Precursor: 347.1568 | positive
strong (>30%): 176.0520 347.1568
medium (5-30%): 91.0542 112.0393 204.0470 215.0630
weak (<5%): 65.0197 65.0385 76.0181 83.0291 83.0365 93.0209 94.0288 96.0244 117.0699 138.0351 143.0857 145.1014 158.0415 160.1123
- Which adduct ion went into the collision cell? [M+H]+
- Formula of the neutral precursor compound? C19H20F2N2O2
- Predicted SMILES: O=C(c1cc(OCC(F)F)ccn1)N1CCC(Cc2ccccc2)C1
- Which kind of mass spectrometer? Orbitrap ID-X, MSn scans merged into one pseudo-MS2
- Which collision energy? merged NCE 20/40/45/60
